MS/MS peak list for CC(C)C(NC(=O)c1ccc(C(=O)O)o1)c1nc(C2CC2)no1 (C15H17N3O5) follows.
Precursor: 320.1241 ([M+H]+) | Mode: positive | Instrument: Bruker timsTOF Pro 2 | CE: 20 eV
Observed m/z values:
210.0767 = 100 [C10H12NO4+];
165.1028 = 12 [C9H13N2O+];
139.0029 = 11 [C6H3O4+];
320.1247 = 11 [C15H18N3O5+];
156.0297 = 3 [C6H6NO4+];
122.0969 = 3 [C8H12N+];
150.0793 = 3 [C8H10N2O+]
